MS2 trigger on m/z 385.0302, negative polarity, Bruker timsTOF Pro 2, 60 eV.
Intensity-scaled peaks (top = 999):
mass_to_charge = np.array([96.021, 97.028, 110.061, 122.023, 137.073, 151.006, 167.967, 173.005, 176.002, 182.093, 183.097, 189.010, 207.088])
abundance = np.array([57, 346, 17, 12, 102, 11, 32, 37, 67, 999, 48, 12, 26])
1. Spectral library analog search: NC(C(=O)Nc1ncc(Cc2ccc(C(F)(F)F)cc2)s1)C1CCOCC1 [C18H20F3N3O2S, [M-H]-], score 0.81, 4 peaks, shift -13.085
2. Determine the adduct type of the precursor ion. [M-H]-
3. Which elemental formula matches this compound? C15H16Cl2N4O2S
4. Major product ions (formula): 137.073 C7H9N2O-
5. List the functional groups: amide, primary amine, benzene ring, aryl chloride
6. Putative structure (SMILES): NC(C(=O)Nc1nnc(-c2c(Cl)cccc2Cl)s1)C1CCOCC1
